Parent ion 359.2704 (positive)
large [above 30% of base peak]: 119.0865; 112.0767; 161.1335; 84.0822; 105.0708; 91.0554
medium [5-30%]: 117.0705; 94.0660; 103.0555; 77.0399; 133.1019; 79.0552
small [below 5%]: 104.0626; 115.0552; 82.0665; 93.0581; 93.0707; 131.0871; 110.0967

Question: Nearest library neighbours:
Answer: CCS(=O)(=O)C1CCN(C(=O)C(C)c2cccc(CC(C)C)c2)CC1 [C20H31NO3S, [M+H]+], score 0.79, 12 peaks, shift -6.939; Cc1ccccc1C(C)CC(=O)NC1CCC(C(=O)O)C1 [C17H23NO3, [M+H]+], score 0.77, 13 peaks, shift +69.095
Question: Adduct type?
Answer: [M+H]+
Question: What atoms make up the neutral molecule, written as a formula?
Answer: C22H34N2O2
Question: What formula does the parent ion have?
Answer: C22H35N2O2+
Question: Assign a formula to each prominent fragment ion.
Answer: 161.1335 C12H17+; 119.0865 C9H11+; 117.0705 C9H9+; 112.0767 C6H10NO+; 105.0708 C8H9+; 94.0660 C6H8N+; 91.0554 C7H7+; 84.0822 C5H10N+
Question: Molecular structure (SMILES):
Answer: CCCNC(=O)C1CCN(C(=O)C(C)c2cccc(CC(C)C)c2)CC1
Question: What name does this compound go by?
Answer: 1-{2-[3-(2-methylpropyl)phenyl]propanoyl}-N-propylpiperidine-4-carboxamide
Question: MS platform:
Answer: Bruker timsTOF Pro 2
Question: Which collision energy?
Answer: 60 eV
Question: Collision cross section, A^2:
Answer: 197.2
